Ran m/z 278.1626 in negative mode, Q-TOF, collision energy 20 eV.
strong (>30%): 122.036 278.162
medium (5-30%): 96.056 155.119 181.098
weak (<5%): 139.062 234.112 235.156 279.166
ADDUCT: [M-H]-
FRAGMENTS: 234.112 C11H14N4O2-; 181.098 C9H13N2O2-; 155.119 C8H15N2O-; 122.036 C5H4N3O-; 96.056 C4H6N3-
FORMULA: C13H21N5O2
RDBE: 6
SMILES: CC(C)CC1C(=O)NCCN1C(=O)Cc1cnnn1C
